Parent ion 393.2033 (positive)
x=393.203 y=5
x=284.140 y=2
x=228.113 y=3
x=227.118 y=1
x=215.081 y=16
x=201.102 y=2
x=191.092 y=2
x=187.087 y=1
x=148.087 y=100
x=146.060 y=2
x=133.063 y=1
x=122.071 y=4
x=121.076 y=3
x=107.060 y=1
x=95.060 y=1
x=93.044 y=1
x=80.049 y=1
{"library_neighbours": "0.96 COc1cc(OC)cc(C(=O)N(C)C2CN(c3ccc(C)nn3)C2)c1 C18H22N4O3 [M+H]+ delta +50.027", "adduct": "[M+H]+", "neutral_mass": "392.1961", "candidate_formulas": "C21H24N6O2 (-0.1 ppm), C16H25ClN10 (+2.1 ppm), C14H30F2N2O8 (-2.5 ppm), C20H28N2O6 (+3.3 ppm); 44 CHNOPSFCl formulas within 5 ppm", "formula": "C21H24N6O2", "smiles": "COc1cccc(-c2cc(C(=O)N(C)C3CN(c4ccc(C)nn4)C3)n(C)n2)c1", "instrument": "Orbitrap ID-X", "collision_energy": "NCE 45"}
